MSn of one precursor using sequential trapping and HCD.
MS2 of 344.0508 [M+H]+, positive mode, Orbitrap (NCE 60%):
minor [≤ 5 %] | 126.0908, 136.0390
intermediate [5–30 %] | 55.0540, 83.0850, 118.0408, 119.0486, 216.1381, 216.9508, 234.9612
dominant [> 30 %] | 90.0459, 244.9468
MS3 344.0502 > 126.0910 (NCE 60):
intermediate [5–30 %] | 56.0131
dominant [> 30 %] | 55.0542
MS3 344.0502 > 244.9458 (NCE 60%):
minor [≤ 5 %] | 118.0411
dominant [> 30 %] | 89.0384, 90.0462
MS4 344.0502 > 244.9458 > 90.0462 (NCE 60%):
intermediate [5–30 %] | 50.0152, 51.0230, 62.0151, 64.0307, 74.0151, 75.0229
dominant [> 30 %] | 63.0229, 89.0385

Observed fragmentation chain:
C14H19INO+ -(C7H7I)-> C7H12NO+
C14H19INO+ -(C6H13N)-> C8H6IO+ -(CIO)-> C7H6+
{"formula": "C14H18INO", "smiles": "Cc1ccc(C(=O)N2CCC(C)CC2)cc1I"}
